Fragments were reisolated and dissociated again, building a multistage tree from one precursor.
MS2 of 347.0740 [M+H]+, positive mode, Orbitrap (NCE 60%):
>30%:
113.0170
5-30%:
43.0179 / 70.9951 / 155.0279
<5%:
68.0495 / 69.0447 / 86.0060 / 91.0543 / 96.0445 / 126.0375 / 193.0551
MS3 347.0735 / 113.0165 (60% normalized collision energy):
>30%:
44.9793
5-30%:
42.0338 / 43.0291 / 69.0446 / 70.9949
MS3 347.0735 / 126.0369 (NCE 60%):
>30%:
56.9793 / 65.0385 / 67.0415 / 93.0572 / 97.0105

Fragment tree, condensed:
C14H15N6OS2+, minus C10H10N4OS gives C4H5N2S+
So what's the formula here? C14H14N6OS2. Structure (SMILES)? c1cnccc1-c1nnc(SCc2csc(NC(C)=O)n2)n1C.
